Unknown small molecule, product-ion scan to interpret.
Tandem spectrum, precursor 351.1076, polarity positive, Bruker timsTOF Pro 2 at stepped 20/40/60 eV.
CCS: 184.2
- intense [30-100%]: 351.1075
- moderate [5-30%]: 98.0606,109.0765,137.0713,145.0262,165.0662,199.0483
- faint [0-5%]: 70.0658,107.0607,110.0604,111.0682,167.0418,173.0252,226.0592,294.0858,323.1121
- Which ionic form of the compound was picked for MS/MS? [M+H]+
- State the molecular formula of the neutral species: C16H13F3N4O2
- Structure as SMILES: n1cn(Cc2nc(-c3cccc(C(F)(F)F)c3)no2)c(=O)c(C)c1C
- Name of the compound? 5,6-dimethyl-3-({3-[3-(trifluoromethyl)phenyl]-1,2,4-oxadiazol-5-yl}methyl)-3,4-dihydropyrimidin-4-one
